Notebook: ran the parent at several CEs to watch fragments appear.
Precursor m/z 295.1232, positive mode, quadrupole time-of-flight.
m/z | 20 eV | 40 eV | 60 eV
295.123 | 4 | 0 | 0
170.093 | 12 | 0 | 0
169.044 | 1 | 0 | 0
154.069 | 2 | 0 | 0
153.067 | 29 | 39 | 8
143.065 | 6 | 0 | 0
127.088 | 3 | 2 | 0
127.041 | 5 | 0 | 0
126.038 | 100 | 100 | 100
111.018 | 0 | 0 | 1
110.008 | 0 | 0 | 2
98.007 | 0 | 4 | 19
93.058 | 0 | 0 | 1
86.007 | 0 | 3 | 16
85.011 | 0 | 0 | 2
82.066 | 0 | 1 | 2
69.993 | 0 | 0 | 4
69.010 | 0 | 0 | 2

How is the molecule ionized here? [M+H]+. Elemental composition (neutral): C13H18N4O2S. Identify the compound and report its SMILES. O=C(Nc1cc(C(C)C)on1)NC(C)(C)c1nccs1. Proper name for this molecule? 3-[5-(propan-2-yl)-1,2-oxazol-3-yl]-1-[2-(1,3-thiazol-2-yl)propan-2-yl]urea.
